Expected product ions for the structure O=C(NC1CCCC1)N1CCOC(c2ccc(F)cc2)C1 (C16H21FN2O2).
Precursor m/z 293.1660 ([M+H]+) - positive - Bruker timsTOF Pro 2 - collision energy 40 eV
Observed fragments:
{<peak mz="103.0547" i="35"/>; <peak mz="109.0449" i="46"/>; <peak mz="118.0651" i="30"/>; <peak mz="123.0610" i="37"/>; <peak mz="127.0541" i="18"/>; <peak mz="135.0482" i="18"/>; <peak mz="135.0612" i="22"/>; <peak mz="136.0562" i="32"/>; <peak mz="137.0644" i="96"/>; <peak mz="138.0717" i="50"/>; <peak mz="147.0609" i="30"/>; <peak mz="148.0569" i="12"/>; <peak mz="149.0641" i="16"/>; <peak mz="162.0720" i="21"/>; <peak mz="164.0873" i="38"/>; <peak mz="182.0982" i="100"/>}
